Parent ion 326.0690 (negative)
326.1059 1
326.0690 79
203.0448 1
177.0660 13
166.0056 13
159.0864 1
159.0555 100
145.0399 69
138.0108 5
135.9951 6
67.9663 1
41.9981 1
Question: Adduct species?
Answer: [M-H]-
Question: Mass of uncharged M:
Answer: 327.0775
Question: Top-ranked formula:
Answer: C17H14ClN3O2
Question: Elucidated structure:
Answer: c1nc2ccccc2c(=O)n1CC(=O)NCc1ccc(Cl)cc1
Question: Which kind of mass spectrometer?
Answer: Orbitrap ID-X
Question: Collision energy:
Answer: 20% (normalized)
